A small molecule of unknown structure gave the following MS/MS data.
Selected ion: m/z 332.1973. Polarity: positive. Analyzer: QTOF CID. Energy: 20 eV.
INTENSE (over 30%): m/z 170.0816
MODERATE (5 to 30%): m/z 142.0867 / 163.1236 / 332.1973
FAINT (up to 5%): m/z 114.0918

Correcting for [M+H]+, the parent compound comes out at 332.1973 - 1.0073 = 331.1900 Da.
Candidates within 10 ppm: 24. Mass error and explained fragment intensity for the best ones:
C11H25N9OS -0.8 ppm, 100%
C18H25N3O3 +1.3 ppm, 100%
C15H26FN3O4 -2.1 ppm, 100%
C16H30NO4P -3.7 ppm, 100%
Fragment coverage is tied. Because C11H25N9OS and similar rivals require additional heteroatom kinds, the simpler C18H25N3O3 is chosen (+1.3 ppm; RDBE 8).
Product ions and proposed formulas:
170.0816 C8H12NO3+, loss of C10H14N2
163.1236 C10H15N2+, loss of C8H11NO3
142.0867 C7H12NO2+, loss of C11H14N2O
114.0918 C6H12NO+, loss of C12H14N2O2
Interpreted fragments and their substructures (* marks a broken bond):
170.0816 *C(=O)CN1CCCCC(O)C1=O
163.1236 *N1CCN(C)c2ccccc2C1
142.0867 *CN1CCCCC(O)C1=O
Taken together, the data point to N1(C)CCN(C(=O)CN2CCCCC(O)C2=O)Cc2ccccc21 (C18H25N3O3).
